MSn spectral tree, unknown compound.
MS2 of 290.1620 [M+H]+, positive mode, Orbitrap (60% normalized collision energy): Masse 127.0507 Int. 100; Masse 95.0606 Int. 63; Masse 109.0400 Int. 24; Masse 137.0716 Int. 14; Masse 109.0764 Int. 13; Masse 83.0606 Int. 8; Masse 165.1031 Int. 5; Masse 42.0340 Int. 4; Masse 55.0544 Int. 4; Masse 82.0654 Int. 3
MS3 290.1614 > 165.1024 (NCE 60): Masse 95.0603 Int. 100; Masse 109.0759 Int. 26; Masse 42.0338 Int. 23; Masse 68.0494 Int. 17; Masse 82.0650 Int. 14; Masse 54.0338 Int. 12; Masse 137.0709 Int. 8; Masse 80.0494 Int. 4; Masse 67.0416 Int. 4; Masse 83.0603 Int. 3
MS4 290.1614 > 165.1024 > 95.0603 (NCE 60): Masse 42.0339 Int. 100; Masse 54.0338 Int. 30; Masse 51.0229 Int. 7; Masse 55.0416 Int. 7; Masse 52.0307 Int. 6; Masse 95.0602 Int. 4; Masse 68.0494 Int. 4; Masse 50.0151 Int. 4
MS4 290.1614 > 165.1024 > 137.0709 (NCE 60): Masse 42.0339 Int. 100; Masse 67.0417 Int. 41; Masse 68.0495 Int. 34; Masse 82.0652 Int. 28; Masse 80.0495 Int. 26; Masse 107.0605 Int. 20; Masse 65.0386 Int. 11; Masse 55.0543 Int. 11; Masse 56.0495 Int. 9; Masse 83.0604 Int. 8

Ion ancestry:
C14H20N5O2+ -(C5H7N3O)-> C9H13N2O+ -(C4H6O)-> C5H7N2+
C14H20N5O2+ -(C5H7N3O)-> C9H13N2O+ -(C2H4)-> C7H9N2O+
1. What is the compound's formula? C14H19N5O2
2. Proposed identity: 1-methyl-N-{[2-(1-methyl-1H-pyrazol-4-yl)oxolan-2-yl]methyl}-1H-imidazole-4-carboxamide
3. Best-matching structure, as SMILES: Cn1cnc(C(=O)NCC2(c3cnn(C)c3)CCCO2)c1
